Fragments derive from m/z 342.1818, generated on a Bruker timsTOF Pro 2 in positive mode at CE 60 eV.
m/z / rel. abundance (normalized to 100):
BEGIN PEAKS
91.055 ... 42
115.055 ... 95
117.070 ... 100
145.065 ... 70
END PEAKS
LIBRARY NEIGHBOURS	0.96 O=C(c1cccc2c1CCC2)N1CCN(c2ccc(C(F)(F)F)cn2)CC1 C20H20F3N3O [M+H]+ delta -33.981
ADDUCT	[M+H]+
CANDIDATE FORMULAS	C19H23N3O3 (+1.7 ppm), C16H27ClF3NO (+3.5 ppm), C19H26ClF2N (+6.9 ppm); 40 CHNOPSFCl formulas within 10 ppm
FORMULA	C19H23N3O3
SMILES	O1CCC(C(NC(=O)c2ccc3c(c2)CCC3)c2nc(C)no2)CC1
NAME	N-[(3-methyl-1,2,4-oxadiazol-5-yl)(oxan-4-yl)methyl]-2,3-dihydro-1H-indene-5-carboxamide
